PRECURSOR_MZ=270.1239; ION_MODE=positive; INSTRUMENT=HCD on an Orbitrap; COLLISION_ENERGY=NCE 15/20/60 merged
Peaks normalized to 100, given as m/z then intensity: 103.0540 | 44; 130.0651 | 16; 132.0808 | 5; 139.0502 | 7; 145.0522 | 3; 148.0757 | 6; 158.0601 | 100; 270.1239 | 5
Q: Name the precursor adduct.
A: [M+H]+
Q: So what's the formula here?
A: C15H15N3O2
Q: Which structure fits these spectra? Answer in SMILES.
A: Cc1ccc2[nH]c(C(=O)NCc3cc(C)on3)cc2c1
